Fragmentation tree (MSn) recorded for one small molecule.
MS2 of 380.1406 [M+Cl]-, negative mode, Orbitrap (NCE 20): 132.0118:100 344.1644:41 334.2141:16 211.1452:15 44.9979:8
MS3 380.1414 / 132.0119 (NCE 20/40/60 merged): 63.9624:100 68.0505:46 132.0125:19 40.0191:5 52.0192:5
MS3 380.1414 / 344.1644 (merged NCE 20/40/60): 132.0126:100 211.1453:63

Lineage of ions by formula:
C15H27ClN3O4S-, minus C11H21ClN2O2 gives C4H6NO2S-
C15H27ClN3O4S-, minus ClH gives C15H26N3O4S-
Suggest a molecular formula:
C15H27N3O4S
In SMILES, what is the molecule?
CC(C)N1C(=O)CN(C(=O)CC2(C)CCS(=O)(=O)N2)CC1(C)C
